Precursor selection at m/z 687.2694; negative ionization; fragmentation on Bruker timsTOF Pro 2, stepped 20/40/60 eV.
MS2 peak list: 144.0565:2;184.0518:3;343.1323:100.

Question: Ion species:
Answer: [2M-H]-
Question: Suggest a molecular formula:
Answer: C19H16N6O
Question: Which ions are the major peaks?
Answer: 343.1323 C19H15N6O-, 184.0518 C10H6N3O-
Question: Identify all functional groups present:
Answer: amide, benzene ring, imidazole
Question: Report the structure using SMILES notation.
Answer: Cn1ccnc1-c1cccc(NC(=O)c2cccc(-c3ncn[nH]3)c2)c1
Question: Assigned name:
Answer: N-[3-(1-methyl-1H-imidazol-2-yl)phenyl]-3-(1H-1,2,4-triazol-5-yl)benzamide
